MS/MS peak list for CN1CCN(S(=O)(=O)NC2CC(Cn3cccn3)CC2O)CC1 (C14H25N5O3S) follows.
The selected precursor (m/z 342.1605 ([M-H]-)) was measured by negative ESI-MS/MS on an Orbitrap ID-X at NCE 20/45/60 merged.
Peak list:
strong (>30%): 178.0653 342.1606
medium (5-30%): 63.9619 64.9698 67.0297 77.9650 78.9728 79.9807 135.0560
weak (<5%): 163.0545
